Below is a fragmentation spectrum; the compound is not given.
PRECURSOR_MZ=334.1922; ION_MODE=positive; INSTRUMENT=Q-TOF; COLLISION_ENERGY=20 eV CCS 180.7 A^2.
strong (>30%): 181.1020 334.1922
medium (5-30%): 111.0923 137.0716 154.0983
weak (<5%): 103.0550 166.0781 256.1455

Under [M+H]+, neutral M equals 334.1922 - 1.0073 = 333.1849 Da.
Formula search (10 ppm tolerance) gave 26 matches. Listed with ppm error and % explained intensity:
C18H24FN3O2 -1.0 ppm, 100%
C21H23N3O +2.4 ppm, 100%
C11H21F2N9O +3.6 ppm, 100%
Fragment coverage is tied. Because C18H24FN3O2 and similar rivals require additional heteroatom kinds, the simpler C21H23N3O is chosen (+2.4 ppm; RDBE 12).
Fragment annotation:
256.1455 C15H18N3O+, loss of benzene (C6H6)
181.1020 C14H13+, loss of C7H11N3O
154.0983 C7H12N3O+, loss of C14H12
137.0716 C7H9N2O+, loss of C14H15N
111.0923 C6H11N2+, loss of C15H13NO
Substructure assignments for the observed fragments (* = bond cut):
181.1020 *C(Cc1ccccc1)c1ccccc1
154.0983 *NC(=O)N1CCC(C#N)CC1
137.0716 *C(=O)N1CCC(C#N)CC1
111.0923 *N1CCC(C#N)CC1
Confirmed: N#CC1CCN(C(=O)NC(Cc2ccccc2)c2ccccc2)CC1 (C21H23N3O).
